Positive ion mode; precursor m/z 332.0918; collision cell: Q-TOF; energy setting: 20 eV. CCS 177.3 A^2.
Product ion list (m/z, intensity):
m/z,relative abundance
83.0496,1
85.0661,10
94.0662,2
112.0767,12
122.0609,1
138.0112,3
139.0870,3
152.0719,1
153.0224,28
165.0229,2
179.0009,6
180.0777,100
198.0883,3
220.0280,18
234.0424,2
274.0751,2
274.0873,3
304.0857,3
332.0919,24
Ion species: [M+H]+
Formula: C15H14ClN5O2
2D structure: CC1(Cn2cc(-c3nc(-c4ccccc4Cl)no3)nn2)COC1
